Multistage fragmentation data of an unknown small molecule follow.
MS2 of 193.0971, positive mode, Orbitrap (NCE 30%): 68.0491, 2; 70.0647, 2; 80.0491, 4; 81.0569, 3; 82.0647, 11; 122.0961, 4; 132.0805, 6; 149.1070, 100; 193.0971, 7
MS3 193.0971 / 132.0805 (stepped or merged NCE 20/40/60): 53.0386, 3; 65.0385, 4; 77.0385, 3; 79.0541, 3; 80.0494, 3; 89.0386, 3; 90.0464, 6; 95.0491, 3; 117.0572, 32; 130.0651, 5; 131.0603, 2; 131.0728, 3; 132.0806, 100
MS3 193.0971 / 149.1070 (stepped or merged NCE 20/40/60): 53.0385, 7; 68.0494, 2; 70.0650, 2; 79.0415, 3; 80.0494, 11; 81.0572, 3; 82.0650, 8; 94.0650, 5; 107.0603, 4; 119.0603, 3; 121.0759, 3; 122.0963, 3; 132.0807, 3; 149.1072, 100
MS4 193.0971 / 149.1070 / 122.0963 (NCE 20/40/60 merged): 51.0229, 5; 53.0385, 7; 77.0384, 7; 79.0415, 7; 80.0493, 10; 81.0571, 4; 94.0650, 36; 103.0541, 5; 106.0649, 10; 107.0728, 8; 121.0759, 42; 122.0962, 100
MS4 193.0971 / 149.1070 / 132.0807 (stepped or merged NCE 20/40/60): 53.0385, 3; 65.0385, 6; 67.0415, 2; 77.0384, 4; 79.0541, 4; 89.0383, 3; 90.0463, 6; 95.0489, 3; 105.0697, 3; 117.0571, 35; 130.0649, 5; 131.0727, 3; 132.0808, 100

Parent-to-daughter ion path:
C10H13N2O2+, minus CH3NO2 gives C9H10N+
C10H13N2O2+, minus CO2 gives C9H13N2+, minus CHN gives C8H12N+
C10H13N2O2+, minus CO2 gives C9H13N2+, minus H3N gives C9H10N+
1. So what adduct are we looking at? [M+H]+
2. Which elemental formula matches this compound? C10H12N2O2
3. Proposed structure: O=C(O)c1ccncc1N1CCCC1
